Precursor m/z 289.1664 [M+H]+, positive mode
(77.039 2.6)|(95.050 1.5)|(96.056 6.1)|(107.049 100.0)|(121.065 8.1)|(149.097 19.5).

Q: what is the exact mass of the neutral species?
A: 288.1586
Q: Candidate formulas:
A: C15H20N4O2 (+1.7 ppm), C15H28OS2 (+3.4 ppm), C12H24ClF3N2 (+3.9 ppm), C10H20F4N4O (+6.2 ppm), C12H24N4O2S (-10.0 ppm); 15 CHNOPSFCl formulas within 10 ppm
Q: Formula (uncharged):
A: C15H20N4O2
Q: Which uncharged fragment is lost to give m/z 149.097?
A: C5H8N4O
Q: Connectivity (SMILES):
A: CC(NC(=O)C(C)(C)Cc1ccc(O)cc1)c1nc[nH]n1
Q: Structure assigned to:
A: 3-(4-hydroxyphenyl)-2,2-dimethyl-N-[1-(1H-1,2,4-triazol-3-yl)ethyl]propanamide
Q: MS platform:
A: Bruker timsTOF Pro 2
Q: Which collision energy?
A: 40 eV
Q: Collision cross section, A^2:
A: 165.6
